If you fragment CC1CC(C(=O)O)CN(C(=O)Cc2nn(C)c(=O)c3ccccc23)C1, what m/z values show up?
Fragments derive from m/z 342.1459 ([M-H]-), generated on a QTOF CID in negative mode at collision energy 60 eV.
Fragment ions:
+++ [over 30%]: 142.087 [C7H12NO2-], 184.027 [C10H4N2O2-]
++ [5 to 30%]: 102.035, 128.027, 156.034 [C9H4N2O-]
+ [up to 5%]: 158.047
